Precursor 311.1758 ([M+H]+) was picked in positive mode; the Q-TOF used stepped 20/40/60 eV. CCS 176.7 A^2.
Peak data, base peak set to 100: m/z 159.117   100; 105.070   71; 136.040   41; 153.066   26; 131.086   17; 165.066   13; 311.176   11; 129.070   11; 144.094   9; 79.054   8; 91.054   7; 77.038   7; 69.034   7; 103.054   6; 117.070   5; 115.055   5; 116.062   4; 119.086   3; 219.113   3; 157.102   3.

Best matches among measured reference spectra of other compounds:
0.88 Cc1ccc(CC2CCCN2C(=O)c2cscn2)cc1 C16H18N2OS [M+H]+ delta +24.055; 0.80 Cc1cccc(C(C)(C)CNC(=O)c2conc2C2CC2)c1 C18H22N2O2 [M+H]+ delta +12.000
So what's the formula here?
C19H22N2O2
What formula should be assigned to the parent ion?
C19H23N2O2+
Which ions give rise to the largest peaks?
159.117 C12H15+, 136.040 C7H6NO2+, 105.070 C8H9+
Diagnostic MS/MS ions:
91.054 = benzyl/tropylium; 77.038 = phenyl
SMILES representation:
Cc1ccc(C2CCCCN2C(=O)c2cc(C3CC3)on2)cc1
